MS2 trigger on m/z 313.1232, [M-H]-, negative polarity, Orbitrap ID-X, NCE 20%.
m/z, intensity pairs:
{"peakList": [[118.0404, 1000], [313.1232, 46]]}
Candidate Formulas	C22H18O2 (-0.6 ppm), C17H19ClN4 (+2.1 ppm), C15H18N6S (-2.8 ppm), C17H21F3S (-3.6 ppm); 26 CHNOPSFCl formulas within 5 ppm
Formula	C15H18N6S
Smiles	S=c1[nH]nc(Cn2nnc3ccccc32)n1C1CCCCC1
Name	5-(1H-1,2,3-benzotriazol-1-ylmethyl)-4-cyclohexyl-2,4-dihydro-3H-1,2,4-triazole-3-thione
